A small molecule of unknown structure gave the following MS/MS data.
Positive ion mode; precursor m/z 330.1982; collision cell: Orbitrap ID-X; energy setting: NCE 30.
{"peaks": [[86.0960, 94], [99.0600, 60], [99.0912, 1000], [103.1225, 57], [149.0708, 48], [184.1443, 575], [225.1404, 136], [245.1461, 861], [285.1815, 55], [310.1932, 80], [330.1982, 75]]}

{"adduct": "[M+H]+", "formula": "C16H25F2N3O2", "smiles": "O=C(CN1CCN(C(=O)C2CCCC(F)(F)C2)CC1)NC1CC1"}
